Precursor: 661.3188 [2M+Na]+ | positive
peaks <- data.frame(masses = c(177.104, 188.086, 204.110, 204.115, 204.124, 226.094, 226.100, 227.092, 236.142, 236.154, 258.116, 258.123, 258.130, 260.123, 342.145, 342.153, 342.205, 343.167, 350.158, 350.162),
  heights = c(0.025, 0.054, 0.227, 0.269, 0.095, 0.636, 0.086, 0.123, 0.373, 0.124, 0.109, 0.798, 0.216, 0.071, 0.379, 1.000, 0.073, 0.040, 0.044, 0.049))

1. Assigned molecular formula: C15H21N5O3
2. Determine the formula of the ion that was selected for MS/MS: C30H42N10NaO6+
3. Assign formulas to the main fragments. 342.153 C15H21N5NaO3+; 204.115 C11H14N3O+
4. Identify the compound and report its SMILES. c1(C)noc(C2CC(OC)CN2Cc2nc(O)cc(CC)n2)n1
5. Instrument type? Bruker timsTOF Pro 2
6. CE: 60 eV
7. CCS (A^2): 257.3
